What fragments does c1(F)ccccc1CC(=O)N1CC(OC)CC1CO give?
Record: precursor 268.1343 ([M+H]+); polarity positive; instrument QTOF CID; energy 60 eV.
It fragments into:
ProductMz,Rel. Int.,Ion
109.046,100.0,C7H6F+
83.030,26.2,
82.066,4.9,C5H8N+
80.050,2.5,
89.040,2.0,
CCS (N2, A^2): 156.9
